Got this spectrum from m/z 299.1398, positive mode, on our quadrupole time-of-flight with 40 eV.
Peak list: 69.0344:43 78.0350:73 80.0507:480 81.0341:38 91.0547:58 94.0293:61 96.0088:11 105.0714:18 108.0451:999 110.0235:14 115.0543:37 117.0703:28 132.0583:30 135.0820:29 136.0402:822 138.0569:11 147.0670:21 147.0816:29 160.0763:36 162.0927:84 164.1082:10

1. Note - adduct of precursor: [M+H]+
2. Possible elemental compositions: C17H18N2O3 (+2.6 ppm), C17H18F4 (-6.5 ppm), C12H16F2N6O (-9.5 ppm), C11H23ClN2O5 (+10.0 ppm); 33 CHNOPSFCl formulas within 10 ppm
3. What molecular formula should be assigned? C17H18N2O3
4. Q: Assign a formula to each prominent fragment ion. 162.0927 C10H12NO+; 136.0402 C7H6NO2+; 108.0451 C6H6NO+; 80.0507 C5H6N+; 78.0350 C5H4N+
5. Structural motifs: amide; methoxy; benzene ring
6. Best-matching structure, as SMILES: COc1ccc2c(c1)CN(C(=O)c1ncoc1C1CC1)CC2
